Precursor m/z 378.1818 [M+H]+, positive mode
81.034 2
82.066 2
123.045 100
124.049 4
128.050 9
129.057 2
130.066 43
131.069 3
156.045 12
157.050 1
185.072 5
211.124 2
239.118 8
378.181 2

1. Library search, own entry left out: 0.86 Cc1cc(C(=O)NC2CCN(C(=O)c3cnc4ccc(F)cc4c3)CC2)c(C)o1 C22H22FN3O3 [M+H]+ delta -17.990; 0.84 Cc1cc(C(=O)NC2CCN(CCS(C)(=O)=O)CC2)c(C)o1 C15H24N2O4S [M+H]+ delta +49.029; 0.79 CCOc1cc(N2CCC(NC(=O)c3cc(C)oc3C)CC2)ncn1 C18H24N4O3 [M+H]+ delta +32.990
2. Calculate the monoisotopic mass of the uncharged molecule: 377.1739
3. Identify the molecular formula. C22H23N3O3
4. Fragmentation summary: 239.118 C15H15N2O+; 156.045 C10H6NO+; 130.066 C9H8N+; 128.050 C9H6N+; 123.045 C7H7O2+
5. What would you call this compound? 2,5-dimethyl-N-[1-(quinoline-4-carbonyl)piperidin-4-yl]furan-3-carboxamide
6. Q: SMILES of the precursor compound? C1CN(C(=O)c2ccnc3ccccc23)CCC1NC(=O)c1cc(C)oc1C
7. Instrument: Bruker timsTOF Pro 2
8. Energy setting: 40 eV
9. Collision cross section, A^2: 199.3
